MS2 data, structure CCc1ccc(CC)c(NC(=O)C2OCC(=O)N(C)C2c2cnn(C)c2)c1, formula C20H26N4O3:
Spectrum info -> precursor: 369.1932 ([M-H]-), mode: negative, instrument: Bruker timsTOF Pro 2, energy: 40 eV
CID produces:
         m/z        I [%]        label
======================================
     75.0098            8
     88.0407            3     C3H6NO2-
    105.0465            8      C6H5N2-
    123.0561            2     C6H7N2O-
    134.0116            4
    135.0563            2     C7H7N2O-
    136.0894            3     C7H10N3-
    148.1135          100     C10H14N-
    149.0364           34    C7H5N2O2-
    149.0972            3
    162.0676           11     C8H8N3O-
    163.0513            4    C8H7N2O2-
    206.1192           35   C12H16NO2-
    298.1570            3  C17H20N3O2-
Collision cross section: 196.2
